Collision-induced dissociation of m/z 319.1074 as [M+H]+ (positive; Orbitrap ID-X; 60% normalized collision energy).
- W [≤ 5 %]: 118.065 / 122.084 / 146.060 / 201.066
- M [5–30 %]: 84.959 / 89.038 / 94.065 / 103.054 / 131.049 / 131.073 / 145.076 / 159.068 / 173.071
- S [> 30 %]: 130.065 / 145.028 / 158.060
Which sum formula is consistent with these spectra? C19H14N2O3. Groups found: amide, benzene ring, pyridine, furan. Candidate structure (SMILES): c12ccccc1oc(C(=O)NCc1ccc(-c3ccco3)nc1)c2.
